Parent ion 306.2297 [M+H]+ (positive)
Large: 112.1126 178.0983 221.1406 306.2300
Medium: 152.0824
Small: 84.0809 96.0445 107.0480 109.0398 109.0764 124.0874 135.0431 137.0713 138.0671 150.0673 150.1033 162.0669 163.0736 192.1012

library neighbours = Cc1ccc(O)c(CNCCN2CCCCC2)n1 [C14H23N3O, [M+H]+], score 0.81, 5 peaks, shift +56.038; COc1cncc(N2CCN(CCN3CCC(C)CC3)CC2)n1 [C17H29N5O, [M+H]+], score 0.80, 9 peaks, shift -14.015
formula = C16H27N5O
fragments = 221.1406 C11H17N4O+; 192.1012 C9H12N4O+; 178.0983 C9H12N3O+; 152.0824 C7H10N3O+; 150.0673 C7H8N3O+; 112.1126 C7H14N+; 109.0398 C5H5N2O+
rdbe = 6
groups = methoxy, tertiary amine, piperidine, piperazine, pyrimidine
smiles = COc1ccnc(N2CCN(CCN3CCCCC3)CC2)n1
instrument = Bruker timsTOF Pro 2
collision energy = stepped 20/40/60 eV
ccs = 177.4
